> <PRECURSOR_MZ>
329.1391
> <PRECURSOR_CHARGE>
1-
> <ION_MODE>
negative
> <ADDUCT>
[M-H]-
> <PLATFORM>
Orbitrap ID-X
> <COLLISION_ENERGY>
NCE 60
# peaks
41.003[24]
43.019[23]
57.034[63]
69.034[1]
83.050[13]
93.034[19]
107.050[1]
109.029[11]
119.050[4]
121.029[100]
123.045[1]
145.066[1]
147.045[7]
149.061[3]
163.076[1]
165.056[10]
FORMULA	C19H22O5
SMILES	c1cc(CCC(=O)CC(O)CCc2ccc(O)c(O)c2)ccc1O
NAME	(5S)-7-(3,4-dihydroxyphenyl)-5-hydroxy-1-(4-hydroxyphenyl)heptan-3-one
